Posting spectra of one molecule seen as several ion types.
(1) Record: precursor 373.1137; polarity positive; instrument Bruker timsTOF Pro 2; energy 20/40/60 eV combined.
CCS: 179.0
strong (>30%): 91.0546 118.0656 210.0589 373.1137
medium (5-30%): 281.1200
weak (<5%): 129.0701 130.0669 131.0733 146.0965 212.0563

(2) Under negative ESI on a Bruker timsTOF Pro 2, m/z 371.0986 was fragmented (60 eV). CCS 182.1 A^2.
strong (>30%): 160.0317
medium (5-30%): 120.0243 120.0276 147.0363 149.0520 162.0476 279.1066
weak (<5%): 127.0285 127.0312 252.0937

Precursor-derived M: 372.1064 from 373.1137 as [M+H]+; 372.1059 from 371.0986 as [M-H]-.
1. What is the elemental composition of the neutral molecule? C18H17FN4O2S
2. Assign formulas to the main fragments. from the [M-H]- precursor, 279.1066 C16H12FN4-, 162.0476 C8H5FN3-, 160.0317 C8H3FN3-, 149.0520 C8H6FN2-, 147.0363 C8H4FN2-
3. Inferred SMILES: O=S1(=O)CCCN1c1cccc(CNc2ncnc3ccc(F)cc23)c1
